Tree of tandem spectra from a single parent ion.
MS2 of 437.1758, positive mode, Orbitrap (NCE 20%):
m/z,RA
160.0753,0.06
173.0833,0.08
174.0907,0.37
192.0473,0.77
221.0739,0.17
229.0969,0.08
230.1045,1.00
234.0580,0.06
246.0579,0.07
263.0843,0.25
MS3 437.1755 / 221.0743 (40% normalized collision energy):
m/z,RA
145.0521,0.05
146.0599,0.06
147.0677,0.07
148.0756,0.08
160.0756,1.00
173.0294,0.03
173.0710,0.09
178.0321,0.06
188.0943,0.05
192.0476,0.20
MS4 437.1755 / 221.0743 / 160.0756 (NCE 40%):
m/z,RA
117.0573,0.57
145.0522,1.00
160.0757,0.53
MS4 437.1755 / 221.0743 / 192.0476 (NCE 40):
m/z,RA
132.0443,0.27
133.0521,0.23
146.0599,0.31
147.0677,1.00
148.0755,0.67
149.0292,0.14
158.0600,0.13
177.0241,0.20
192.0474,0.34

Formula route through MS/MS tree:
C22H25N6O2S+, minus C11H12N4O gives C11H13N2OS+, minus CH3NS gives C10H10NO+
C22H25N6O2S+, minus C11H12N4O gives C11H13N2OS+, minus CH3N gives C10H10NOS+
1. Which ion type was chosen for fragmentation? [M+H]+
2. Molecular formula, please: C22H24N6O2S
3. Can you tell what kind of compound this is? Organoheterocyclic compounds > Azoles > Tetrazoles
4. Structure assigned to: 2-[1-(2-ethylphenyl)tetrazol-5-yl]sulfanyl-N-[2-(6-methoxy-1H-indol-3-yl)ethyl]acetamide
5. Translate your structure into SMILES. c1(CCNC(=O)CSc2nnnn2-c2ccccc2CC)c[nH]c2cc(OC)ccc12
